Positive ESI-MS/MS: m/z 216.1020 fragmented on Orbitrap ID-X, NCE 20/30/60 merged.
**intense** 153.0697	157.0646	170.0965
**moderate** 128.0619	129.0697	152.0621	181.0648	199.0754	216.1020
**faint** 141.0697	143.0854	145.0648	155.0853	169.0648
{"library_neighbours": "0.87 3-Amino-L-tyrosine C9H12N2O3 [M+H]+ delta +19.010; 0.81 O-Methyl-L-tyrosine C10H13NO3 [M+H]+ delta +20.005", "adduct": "[M+H]+", "formula": "C13H13NO2", "fragments": "170.0965 C12H12N+; 153.0697 C12H9+; 129.0697 C10H9+", "rdbe": "8", "groups": "carboxylic acid, primary amine, benzene ring", "smiles": "NC(Cc1cccc2ccccc12)C(=O)O"}
